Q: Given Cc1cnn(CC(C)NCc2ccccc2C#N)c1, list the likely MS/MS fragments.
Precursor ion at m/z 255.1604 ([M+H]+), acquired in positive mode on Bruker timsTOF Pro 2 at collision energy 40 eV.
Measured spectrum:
• 116.0497 — 100 [C8H6N+]
• 173.1078 — 69 [C11H13N2+]
• 123.0918 — 19 [C7H11N2+]
• 95.0606 — 14 [C5H7N2+]
• 129.0701 — 9 [C10H9+]
• 133.0759 — 8 [C8H9N2+]
• 146.0966 — 8 [C10H12N+]
• 118.0648 — 8 [C8H8N+]
• 89.0387 — 6 [C7H5+]
• 156.0810 — 6 [C11H10N+]
• 83.0604 — 4 [C4H7N2+]
• 157.0775 — 4 [C10H9N2+]
• 144.0810 — 2 [C10H10N+]
